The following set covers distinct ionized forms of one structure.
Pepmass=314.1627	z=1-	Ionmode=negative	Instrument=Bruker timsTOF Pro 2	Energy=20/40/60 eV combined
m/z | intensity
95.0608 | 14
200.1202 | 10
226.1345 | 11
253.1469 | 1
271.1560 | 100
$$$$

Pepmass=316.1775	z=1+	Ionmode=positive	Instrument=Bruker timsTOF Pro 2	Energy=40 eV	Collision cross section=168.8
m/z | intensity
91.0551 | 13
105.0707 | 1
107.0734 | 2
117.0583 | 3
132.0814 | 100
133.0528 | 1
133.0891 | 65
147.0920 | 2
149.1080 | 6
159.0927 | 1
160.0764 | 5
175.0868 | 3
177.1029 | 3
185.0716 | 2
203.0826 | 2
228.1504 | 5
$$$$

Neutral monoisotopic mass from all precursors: 315.1700 from 314.1627 as [M-H]-; 315.1702 from 316.1775 as [M+H]+.
Elemental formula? C16H21N5O2
Fragmentation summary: from the [M-H]- precursor, 271.1560 C15H19N4O-; 226.1345 C14H16N3-; 200.1202 C12H14N3-; 95.0608 C5H7N2-
Write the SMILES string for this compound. Cc1cc(C)n(Cc2cccc(NC(C)C(=O)NC(N)=O)c2)n1
Proper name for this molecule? [2-({3-[(3,5-dimethyl-1H-pyrazol-1-yl)methyl]phenyl}amino)propanoyl]urea
